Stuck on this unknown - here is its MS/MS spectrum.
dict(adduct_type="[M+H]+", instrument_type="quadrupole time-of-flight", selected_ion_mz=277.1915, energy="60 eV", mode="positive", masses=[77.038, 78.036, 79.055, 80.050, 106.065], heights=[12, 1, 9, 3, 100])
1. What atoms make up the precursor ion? C16H25N2O2+
2. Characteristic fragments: 77.038 = phenyl
3. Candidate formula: C16H24N2O2
4. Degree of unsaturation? 6
5. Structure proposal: CCN(CC)Cc1ccc(NC(=O)C2CCOC2)cc1
6. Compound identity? N-{4-[(diethylamino)methyl]phenyl}oxolane-3-carboxamide
